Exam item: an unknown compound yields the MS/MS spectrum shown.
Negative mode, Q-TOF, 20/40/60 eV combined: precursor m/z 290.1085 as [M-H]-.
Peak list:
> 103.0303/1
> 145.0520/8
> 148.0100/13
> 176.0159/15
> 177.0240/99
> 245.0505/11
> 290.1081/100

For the [M-H]- case the neutral comes to 290.1085 + 1.0073 = 291.1158 Da.
Exam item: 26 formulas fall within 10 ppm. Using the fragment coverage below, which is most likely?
C13H23ClNO2P +1.0 ppm, 95%
C13H17N5OS +1.4 ppm, 100%
C10H15F2N5O3 +5.1 ppm, 95%
C15H18ClN3O +6.7 ppm, 90%
C13H14FN5O2 +9.0 ppm, 91%
Scoring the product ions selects C13H17N5OS (mass error +1.4 ppm, RDBE 8).
Assign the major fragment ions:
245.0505 C11H9N4OS-, loss of dimethylamine or ethylamine (C2H7N)
177.0240 C7H5N4S-, loss of C6H11NO
145.0520 C7H5N4-, loss of C6H11NOS
Assign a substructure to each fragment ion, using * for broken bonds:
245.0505 *C(=O)CCCSc1n[nH]c(-c2ccccn2)n1
177.0240 *Sc1n[nH]c(-c2ccccn2)n1
145.0520 *c1n[nH]c(-c2ccccn2)n1
Structure: CN(C)C(=O)CCCSc1n[nH]c(-c2ccccn2)n1 (C13H17N5OS).
